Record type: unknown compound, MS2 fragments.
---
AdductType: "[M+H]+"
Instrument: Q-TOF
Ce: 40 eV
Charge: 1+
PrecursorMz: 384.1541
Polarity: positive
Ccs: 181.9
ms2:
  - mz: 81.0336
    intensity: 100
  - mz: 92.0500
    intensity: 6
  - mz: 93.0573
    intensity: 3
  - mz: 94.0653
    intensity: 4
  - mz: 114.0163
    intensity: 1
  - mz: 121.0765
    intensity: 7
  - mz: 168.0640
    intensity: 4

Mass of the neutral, [M+H]+ basis: 384.1541 - 1.0073 = 383.1468 Da
formula_candidates=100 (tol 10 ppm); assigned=C18H20F3N3O3; error=+3.0 ppm; rdbe=9
Interpretation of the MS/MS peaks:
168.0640 C6H9F3NO+, loss of C12H12N2O2
121.0765 C7H9N2+, loss of C11H12F3NO3
94.0653 C6H8N+, loss of C12H13F3N2O3
92.0500 C6H6N+, loss of C12H15F3N2O3
81.0336 C5H5O+, loss of C13H16F3N3O2
Best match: (2S)-N-[(furan-2-yl)methyl]-3-methyl-N-[(pyridin-3-yl)methyl]-2-(2,2,2-trifluoroacetamido)butanamide (C18H20F3N3O3), SMILES O=C(C(NC(=O)C(F)(F)F)C(C)C)N(Cc1cccnc1)Cc1ccco1
